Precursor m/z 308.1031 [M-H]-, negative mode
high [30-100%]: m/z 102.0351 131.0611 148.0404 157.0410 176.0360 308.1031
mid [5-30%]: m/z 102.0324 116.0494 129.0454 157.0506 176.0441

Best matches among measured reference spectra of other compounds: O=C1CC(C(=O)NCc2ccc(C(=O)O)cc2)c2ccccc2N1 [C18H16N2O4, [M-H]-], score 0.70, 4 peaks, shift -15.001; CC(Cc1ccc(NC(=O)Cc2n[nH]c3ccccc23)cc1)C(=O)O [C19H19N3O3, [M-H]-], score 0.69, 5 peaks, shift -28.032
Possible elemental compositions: C12H24ClN3S2 (+1.2 ppm), C17H15N3O3 (-3.1 ppm), C14H25Cl2NS (+6.1 ppm); 40 CHNOPSFCl formulas within 10 ppm
Deduce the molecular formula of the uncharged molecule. C17H15N3O3
Q: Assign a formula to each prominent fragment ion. 176.0360 C9H6NO3-, 157.0410 C9H5N2O-, 148.0404 C8H6NO2-, 131.0611 C8H7N2-, 102.0351 C7H4N-
Structure, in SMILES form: N#Cc1cccc(CNC(=O)NCc2ccc3c(c2)OCO3)c1
Instrument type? Bruker timsTOF Pro 2
CE: 20 eV
CCS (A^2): 178.1
